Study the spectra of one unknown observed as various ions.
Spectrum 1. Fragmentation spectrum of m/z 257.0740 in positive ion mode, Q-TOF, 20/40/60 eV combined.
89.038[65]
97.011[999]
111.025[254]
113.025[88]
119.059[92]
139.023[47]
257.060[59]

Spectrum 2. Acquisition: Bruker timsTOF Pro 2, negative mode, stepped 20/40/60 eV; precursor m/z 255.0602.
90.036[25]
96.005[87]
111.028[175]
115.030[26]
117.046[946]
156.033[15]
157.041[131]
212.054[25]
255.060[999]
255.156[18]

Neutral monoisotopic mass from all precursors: 256.0667 from 257.0740 as [M+H]+; 256.0675 from 255.0602 as [M-H]-.
So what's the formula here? C14H12N2OS. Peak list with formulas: from the [M-H]- precursor, 157.041 C9H5N2O-; 117.046 C7H5N2-; 111.028 C6H7S-; 96.005 C5H4S-. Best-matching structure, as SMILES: N#Cc1ccc(NC(=O)CCc2ccsc2)cc1.
